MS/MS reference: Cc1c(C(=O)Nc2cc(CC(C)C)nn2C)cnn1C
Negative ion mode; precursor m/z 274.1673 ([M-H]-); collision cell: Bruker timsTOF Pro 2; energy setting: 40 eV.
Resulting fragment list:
data <- data.frame(peak_mz = c(95.062, 152.120, 231.112, 216.089, 274.168, 137.096, 80.038, 173.060, 93.047, 188.082, 176.119, 178.097, 150.105, 258.136, 135.044),
  rel = c(100, 36, 30, 25, 20, 19, 13, 6, 4, 4, 3, 3, 3, 2, 2))
CCS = 176.6
